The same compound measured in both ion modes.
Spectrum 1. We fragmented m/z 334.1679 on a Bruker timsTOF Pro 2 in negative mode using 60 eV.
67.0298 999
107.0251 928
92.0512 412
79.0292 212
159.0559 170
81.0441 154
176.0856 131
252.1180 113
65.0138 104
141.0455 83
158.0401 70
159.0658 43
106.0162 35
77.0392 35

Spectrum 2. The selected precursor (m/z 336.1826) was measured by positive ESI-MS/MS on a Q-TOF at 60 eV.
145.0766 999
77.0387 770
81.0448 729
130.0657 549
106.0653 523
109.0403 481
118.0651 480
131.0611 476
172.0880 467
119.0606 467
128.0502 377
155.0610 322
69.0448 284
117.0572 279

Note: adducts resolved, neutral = 335.1752 from 334.1679 as [M-H]-; 335.1753 from 336.1826 as [M+H]+.
1. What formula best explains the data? C19H21N5O
2. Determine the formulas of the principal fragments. from the [M-H]- precursor, 252.1180 C15H14N3O-; 176.0856 C9H10N3O-; 107.0251 C5H3N2O-; 67.0298 C3H3N2-; 65.0138 C3HN2-
3. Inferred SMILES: O=C(Cn1ccnc1)Nc1cc(C2CCCC2)nn1-c1ccccc1
